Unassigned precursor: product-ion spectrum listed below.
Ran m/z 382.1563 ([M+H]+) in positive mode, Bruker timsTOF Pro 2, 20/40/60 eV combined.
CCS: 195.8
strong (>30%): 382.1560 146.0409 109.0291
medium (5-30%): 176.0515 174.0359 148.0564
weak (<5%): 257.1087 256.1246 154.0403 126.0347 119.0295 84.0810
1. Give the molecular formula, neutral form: C21H20FN3O3
2. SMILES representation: c1coc(C)c1C(=O)NC1CCN(C(=O)c2cnc3ccc(F)cc3c2)CC1
3. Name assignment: N-[1-(6-fluoroquinoline-3-carbonyl)piperidin-4-yl]-2-methylfuran-3-carboxamide
